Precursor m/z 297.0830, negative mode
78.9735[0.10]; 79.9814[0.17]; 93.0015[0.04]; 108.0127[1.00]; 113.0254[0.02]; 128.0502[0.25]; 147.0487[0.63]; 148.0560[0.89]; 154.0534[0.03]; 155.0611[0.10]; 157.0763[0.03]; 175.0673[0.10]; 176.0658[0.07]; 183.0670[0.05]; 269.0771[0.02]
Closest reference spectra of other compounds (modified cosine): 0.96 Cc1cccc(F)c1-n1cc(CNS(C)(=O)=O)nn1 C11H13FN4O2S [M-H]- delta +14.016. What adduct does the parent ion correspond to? [M-H]-. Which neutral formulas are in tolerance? C12H15FN4O2S (+1.0 ppm), C14H19ClN2OS (-1.3 ppm), C8H15FN4O7 (-7.4 ppm), C9H17Cl2FN6 (+9.1 ppm), C9H19N2O7P (-9.1 ppm); 43 CHNOPSFCl formulas within 10 ppm. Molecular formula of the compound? C12H15FN4O2S. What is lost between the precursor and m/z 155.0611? C2H7FN2O2S. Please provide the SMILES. CCS(=O)(=O)NCc1cn(-c2c(C)cccc2F)nn1. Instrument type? Bruker timsTOF Pro 2. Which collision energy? 20/40/60 eV combined. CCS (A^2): 170.9.
